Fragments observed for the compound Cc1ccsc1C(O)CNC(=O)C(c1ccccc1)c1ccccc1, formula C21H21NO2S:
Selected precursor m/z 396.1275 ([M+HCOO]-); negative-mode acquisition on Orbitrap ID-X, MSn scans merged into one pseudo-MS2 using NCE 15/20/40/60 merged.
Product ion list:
ions = [(41.9984, 19, "CNO-"), (44.9977, 34), (84.0091, 15, "C3H2NO2-"), (97.0118, 21, "C5H5S-"), (165.0710, 26, "C13H9-"), (167.0864, 100, "C13H11-"), (182.0276, 29, "C8H8NO2S-"), (350.1209, 35, "C21H20NO2S-")]
